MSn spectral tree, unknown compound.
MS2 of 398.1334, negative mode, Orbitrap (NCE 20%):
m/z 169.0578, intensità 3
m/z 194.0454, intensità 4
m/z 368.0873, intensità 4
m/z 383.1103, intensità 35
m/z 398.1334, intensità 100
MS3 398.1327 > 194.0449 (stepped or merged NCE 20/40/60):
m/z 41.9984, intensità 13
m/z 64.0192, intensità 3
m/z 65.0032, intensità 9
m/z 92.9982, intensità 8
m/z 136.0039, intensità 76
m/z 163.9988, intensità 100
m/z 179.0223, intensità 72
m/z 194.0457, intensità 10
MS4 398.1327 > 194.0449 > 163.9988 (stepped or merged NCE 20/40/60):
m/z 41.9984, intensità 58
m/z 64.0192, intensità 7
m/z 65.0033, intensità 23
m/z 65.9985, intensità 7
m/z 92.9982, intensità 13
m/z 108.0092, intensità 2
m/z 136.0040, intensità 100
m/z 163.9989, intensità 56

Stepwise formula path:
C18H19F3N3O4- -(C9H11F3N2)-> C9H8NO4- -(C2H6)-> C7H2NO4-
Adduct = [M-H]-
Formula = C18H20F3N3O4
Smiles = COc1cc(NC(=O)Cn2nc(C(F)(F)F)c3c2CCC3)cc(OC)c1OC
